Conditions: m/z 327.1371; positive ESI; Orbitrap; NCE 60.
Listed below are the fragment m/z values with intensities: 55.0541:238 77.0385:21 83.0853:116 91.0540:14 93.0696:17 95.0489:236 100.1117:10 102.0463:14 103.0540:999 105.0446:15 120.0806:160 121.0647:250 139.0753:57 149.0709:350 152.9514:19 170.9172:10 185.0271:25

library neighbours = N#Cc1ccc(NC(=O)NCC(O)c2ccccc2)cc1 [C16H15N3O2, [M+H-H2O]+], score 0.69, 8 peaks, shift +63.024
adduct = [M+H]+
candidate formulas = C15H22N2O4S (-0.6 ppm), C15H19F5O2 (-2.1 ppm), C15H20ClFN4O (-3.5 ppm), C16H23O5P (+4.6 ppm), C21H17F3 (+4.9 ppm); 27 CHNOPSFCl formulas within 5 ppm
formula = C15H22N2O4S
precursor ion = C15H23N2O4S+
diagnostic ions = 77.0385 = phenyl
class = Benzenoids > Benzene and substituted derivatives > Benzenesulfonamides
groups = alcohol, sulfonamide, urea, benzene ring
name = Hydroxyhexamide
smiles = CC(O)c1ccc(S(=O)(=O)NC(=O)NC2CCCCC2)cc1
